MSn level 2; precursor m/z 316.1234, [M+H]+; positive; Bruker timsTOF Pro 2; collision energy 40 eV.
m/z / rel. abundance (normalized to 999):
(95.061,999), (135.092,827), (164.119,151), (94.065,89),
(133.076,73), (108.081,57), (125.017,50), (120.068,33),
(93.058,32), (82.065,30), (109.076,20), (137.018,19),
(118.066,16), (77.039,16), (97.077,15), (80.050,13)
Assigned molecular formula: C15H17N5OS
Putative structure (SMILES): Cn1cc(C2CCCN2Cc2nc(-c3ccsc3)no2)cn1
